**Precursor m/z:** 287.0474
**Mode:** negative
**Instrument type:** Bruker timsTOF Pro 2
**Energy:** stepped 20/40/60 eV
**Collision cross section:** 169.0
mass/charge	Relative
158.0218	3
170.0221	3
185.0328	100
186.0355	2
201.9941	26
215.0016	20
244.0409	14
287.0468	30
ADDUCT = [M-H]-
CANDIDATE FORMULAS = C12H11F3N2OS (+0.9 ppm), C9H19Cl2N2O2P (-5.0 ppm), C11H16ClF3OS (-5.5 ppm), C10H5FN8O2 (+9.5 ppm); 55 CHNOPSFCl formulas within 10 ppm
FORMULA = C12H11F3N2OS
PRECURSOR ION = C12H10F3N2OS-
FRAGMENTS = 244.0409 C11H9F3NS-, 215.0016 C9H4F3NS-, 201.9941 C8H3F3NS-
NEUTRAL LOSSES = CHNO (isocyanic acid) to 244.0409
RDBE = 7
NAME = 2-{[4-cyano-3-(trifluoromethyl)phenyl]sulfanyl}butanamide
SMILES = CCC(Sc1ccc(C#N)c(C(F)(F)F)c1)C(N)=O
